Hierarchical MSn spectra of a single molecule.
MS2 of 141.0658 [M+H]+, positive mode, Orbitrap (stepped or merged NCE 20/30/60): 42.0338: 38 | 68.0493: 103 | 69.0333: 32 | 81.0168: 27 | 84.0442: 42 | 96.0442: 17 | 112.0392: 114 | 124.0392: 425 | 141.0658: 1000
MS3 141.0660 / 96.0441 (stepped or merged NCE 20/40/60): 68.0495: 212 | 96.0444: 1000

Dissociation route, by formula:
C6H9N2O2+, minus CH3NO gives C5H6NO+
Provide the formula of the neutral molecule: C6H8N2O2
What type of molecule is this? Organonitrogen compounds / Amines
Molecular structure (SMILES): O=c1[nH]oc2c1CCNC2
Identify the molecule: gaboxadol
